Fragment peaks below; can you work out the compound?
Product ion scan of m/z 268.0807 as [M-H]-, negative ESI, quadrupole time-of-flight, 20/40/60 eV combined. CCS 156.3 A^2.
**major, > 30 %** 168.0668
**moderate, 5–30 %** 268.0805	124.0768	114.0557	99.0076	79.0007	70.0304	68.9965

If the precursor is [M-H]-, then M = 268.0807 + 1.0073 = 269.0880 Da.
Elemental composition C10H14F3NO4 (+1.8 ppm, RDBE 3), picked from 21 formulas within 10 ppm.
Fragment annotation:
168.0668 C8H10NO3-, loss of C2H3F3O
124.0768 C7H10NO-, loss of C3H3F3O3
114.0557 C5H8NO2-, loss of C5H5F3O2
99.0076 C4H3O3-, loss of C6H10F3NO
68.9965 CF3-, loss of C9H13NO4
Fragment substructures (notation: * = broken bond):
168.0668 *CCC(=O)N1CCC(C(=O)O)C1
124.0768 *CCC(=O)N1CCC(*)C1
114.0557 *N1CCC(C(=O)O)C1
68.9965 *C(F)(F)F
Formula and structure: C10H14F3NO4; O=C(O)C1CCN(C(=O)CCOCC(F)(F)F)C1
Caveat: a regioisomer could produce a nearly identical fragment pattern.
